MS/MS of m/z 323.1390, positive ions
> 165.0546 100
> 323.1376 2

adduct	[M+H]+
candidate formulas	C19H18N2O3 (-0.1 ppm), C11H22N4O5S (+2.0 ppm), C12H18N8OS (-2.2 ppm), C14H19ClN6O (+2.6 ppm), C13H24Cl2N4O (-3.1 ppm); 23 CHNOPSFCl formulas within 5 ppm
formula	C19H18N2O3
precursor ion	C19H19N2O3+
fragments	165.0546 C9H9O3+
groups	amide, methoxy, benzene ring
smiles	COc1cccc(OC)c1C(=O)Nc1ccccc1-n1cccc1
instrument	Orbitrap ID-X
collision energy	NCE 15
